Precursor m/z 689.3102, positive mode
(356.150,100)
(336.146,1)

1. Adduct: [2M+Na]+
2. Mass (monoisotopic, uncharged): 333.1601
3. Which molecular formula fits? C16H20FN5O2
4. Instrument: Bruker timsTOF Pro 2
5. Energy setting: 60 eV
6. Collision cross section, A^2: 244.4
